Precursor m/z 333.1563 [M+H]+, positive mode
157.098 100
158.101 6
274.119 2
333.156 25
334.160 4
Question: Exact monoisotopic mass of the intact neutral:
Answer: 332.1485
Question: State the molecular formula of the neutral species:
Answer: C16H20N4O4
Question: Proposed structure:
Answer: CNC(=O)C1CN(Cc2nnc(-c3ccccc3OC)o2)CCO1
Question: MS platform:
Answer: Bruker timsTOF Pro 2
Question: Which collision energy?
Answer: 20 eV
Question: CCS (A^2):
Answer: 179.2
